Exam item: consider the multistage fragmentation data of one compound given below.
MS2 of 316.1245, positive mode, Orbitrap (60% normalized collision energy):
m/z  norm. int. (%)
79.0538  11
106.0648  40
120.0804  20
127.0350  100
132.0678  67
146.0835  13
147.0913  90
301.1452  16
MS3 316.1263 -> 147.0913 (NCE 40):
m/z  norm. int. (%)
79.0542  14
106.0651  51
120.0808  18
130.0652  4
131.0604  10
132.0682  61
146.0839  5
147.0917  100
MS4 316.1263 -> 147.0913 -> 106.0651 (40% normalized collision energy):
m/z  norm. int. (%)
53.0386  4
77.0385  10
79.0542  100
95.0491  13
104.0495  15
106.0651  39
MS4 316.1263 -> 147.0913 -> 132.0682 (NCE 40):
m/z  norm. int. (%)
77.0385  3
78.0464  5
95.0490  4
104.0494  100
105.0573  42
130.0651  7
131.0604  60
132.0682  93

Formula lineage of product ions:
C17H16F2N3O+ -(C8H5F2NO)-> C9H11N2+ -(C2H3N)-> C7H8N+
C17H16F2N3O+ -(C8H5F2NO)-> C9H11N2+ -(CH3)-> C8H8N2+
{"adduct": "[M+H]+", "formula": "C17H15F2N3O", "smiles": "Cn1cc(NC(=O)NCc2c(F)cccc2F)c2ccccc21"}
